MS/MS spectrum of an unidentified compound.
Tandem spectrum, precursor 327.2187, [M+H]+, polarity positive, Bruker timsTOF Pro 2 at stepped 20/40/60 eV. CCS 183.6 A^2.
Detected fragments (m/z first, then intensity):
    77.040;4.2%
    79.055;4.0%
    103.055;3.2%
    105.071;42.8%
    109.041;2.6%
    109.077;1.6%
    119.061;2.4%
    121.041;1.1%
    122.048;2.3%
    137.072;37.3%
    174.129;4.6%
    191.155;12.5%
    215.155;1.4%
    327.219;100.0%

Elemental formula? C19H26N4O
Structure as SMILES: C(c1cccc(C)c1)N1CCC(NC(=O)c2cn[nH]c2C(C)C)C1
